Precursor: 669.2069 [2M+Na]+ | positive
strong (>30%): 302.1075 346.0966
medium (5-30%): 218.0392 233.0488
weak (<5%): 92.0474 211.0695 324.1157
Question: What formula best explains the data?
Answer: C15H15F2N3O3
Question: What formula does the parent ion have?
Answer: C30H30F4N6NaO6+
Question: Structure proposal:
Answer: CCCc1nn(C2CCN(c3c(F)cccc3F)C2=O)c(=O)o1
Question: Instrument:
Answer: Bruker timsTOF Pro 2
Question: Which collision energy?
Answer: 60 eV
Question: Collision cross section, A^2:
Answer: 247.9
